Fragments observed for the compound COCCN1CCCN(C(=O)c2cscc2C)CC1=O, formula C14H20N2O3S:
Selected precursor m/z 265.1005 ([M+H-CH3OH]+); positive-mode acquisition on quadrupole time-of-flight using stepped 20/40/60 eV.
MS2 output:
68.051	0.033
97.010	0.119
99.057	0.023
112.063	0.026
125.006	0.943
139.086	0.143
140.095	0.460
265.101	1.000
Collision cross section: 156.0
